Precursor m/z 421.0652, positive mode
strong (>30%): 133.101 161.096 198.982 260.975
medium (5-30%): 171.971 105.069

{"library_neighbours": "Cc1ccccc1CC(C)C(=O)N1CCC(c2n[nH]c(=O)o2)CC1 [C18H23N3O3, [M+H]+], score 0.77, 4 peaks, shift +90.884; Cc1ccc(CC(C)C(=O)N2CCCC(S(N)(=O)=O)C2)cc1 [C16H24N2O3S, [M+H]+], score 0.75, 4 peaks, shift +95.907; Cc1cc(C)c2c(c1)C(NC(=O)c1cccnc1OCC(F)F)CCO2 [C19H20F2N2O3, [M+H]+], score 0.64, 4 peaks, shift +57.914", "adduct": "[M+H]+", "candidate_formulas": "C19H18Cl2N4OS (+0.2 ppm), C21H15ClF2O5 (+0.8 ppm), C11H18F2N4O7S2 (-1.4 ppm), C21H16F3O2PS (+4.4 ppm); 156 CHNOPSFCl formulas within 5 ppm", "formula": "C19H18Cl2N4OS", "precursor_ion": "C19H19Cl2N4OS+", "groups": "ketone, thioether, benzene ring, aryl chloride", "smiles": "Cc1cc(C)c(C(=O)CSc2nnc(-c3ccc(Cl)cc3Cl)n2N)c(C)c1", "instrument": "Orbitrap ID-X", "collision_energy": "NCE 45"}
